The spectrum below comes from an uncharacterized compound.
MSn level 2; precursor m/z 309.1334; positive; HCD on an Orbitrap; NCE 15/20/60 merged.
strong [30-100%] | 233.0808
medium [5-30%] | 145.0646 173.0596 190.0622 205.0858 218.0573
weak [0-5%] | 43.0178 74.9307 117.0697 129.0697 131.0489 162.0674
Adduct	[M+H]+
Neutral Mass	308.1260
Formula	C16H20O6
Smiles	COCCOCCc1c(C)c2cc(OC)c(O)cc2oc1=O
